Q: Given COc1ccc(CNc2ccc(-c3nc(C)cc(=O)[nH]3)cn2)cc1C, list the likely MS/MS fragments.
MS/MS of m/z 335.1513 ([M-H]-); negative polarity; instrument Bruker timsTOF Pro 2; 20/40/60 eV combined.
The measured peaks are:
Strong: 335.152 [C19H19N4O2-],199.063 [C10H7N4O-] | Medium: 172.051 [C9H6N3O-],116.025 | Weak: 91.031 [C5H3N2-],215.094 [C11H11N4O-]
CCS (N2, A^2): 198.9
